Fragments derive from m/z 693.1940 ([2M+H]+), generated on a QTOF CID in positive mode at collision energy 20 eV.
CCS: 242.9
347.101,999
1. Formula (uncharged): C18H13F3N2O2
